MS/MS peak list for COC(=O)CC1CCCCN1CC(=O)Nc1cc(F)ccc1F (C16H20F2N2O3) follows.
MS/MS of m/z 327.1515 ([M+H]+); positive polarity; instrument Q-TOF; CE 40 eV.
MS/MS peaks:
# intense (30-100%)
96.0818 [C6H10N+], 253.1157 [C13H15F2N2O+], 170.1184 [C9H16NO2+]
# moderate (5-30%)
128.1079 [C7H14NO+]
# faint (0-5%)
225.1206 [C12H15F2N2+], 142.0469 [C7H6F2N+], 81.0708 [C6H9+]
Ion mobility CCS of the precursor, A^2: 175.6
